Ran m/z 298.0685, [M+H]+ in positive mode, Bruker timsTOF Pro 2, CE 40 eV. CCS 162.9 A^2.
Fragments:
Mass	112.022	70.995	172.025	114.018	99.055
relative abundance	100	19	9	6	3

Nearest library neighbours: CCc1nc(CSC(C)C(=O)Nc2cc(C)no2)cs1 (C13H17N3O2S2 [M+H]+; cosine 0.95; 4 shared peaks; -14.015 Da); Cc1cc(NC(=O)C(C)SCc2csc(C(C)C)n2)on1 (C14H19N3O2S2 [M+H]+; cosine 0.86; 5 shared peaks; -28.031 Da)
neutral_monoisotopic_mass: 297.0606
Formulas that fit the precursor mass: C12H15N3O2S2 (+2.2 ppm), C17H9F2NO2 (+3.7 ppm), C10H6F3N7O (+8.9 ppm); 52 CHNOPSFCl formulas within 10 ppm
Which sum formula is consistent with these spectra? C12H15N3O2S2
Which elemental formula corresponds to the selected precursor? C12H16N3O2S2+
Identify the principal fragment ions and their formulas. 172.025 C7H10NS2+, 112.022 C5H6NS+, 70.995 C3H3S+
What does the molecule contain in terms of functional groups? amide; thioether; thiazole
Suggested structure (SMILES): Cc1cc(NC(=O)C(C)SCc2csc(C)n2)on1
